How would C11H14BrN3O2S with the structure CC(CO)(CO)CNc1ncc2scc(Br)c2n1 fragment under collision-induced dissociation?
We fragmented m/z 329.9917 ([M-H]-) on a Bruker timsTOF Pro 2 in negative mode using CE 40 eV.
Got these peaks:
78.9189	14	Br-
200.9130	51
202.0436	6	C10H8N3S-
227.9231	100	C6H3BrN3S-
281.9710	2	C10H9BrN3S-
